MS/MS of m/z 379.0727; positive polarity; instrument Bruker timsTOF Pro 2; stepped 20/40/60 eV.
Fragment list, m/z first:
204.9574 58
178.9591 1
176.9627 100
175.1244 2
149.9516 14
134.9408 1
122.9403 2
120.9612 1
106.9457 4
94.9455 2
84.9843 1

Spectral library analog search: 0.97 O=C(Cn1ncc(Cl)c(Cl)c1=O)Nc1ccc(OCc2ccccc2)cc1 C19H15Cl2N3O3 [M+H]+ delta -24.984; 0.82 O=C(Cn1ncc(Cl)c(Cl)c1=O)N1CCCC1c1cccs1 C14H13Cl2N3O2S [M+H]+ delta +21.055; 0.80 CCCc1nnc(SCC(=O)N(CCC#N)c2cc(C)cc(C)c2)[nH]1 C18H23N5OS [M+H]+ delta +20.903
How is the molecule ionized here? [M+H]+
Molecule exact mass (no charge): 378.0650
Formulas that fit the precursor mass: C13H19N2O7PS (+1.0 ppm), C17H16Cl2N4O2 (+1.0 ppm), C10H9F3N8O5 (+1.6 ppm), C23H16ClFS (+2.4 ppm), C21H10N6S (-8.8 ppm); 182 CHNOPSFCl formulas within 10 ppm
Based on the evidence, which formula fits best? C17H16Cl2N4O2
Loss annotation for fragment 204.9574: C11H14N2
What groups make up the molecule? amide; nitrile; benzene ring; aryl chloride
Structure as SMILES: Cc1cc(C)cc(N(CCC#N)C(=O)Cn2ncc(Cl)c(Cl)c2=O)c1
